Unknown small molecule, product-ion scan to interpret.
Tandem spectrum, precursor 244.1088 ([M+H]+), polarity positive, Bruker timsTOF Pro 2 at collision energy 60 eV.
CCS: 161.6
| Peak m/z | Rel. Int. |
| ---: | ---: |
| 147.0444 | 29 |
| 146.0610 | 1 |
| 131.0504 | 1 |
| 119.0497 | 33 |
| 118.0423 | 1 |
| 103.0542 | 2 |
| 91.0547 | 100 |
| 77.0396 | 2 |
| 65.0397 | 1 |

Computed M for [M+H]+: 244.1088 - 1.0073 = 243.1015
Accurate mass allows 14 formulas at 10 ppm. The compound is C13H13N3O2 (+3.1 ppm, 9 rings plus double bonds).
Breaking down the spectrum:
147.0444 C9H7O2+, loss of C4H7N3
119.0497 C8H7O+, loss of C5H7N3O
91.0547 C7H7+, loss of C6H7N3O2; benzyl/tropylium
Fragment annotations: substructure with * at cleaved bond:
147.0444 *C(=O)c1ccc2c(c1)CCO2
119.0497 *c1ccc2c(c1)CCO2
Which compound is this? N-(1-methyl-1H-pyrazol-4-yl)-2,3-dihydro-1-benzofuran-5-carboxamide, C13H13N3O2, SMILES Cn1cc(NC(=O)c2ccc3c(c2)CCO3)cn1.
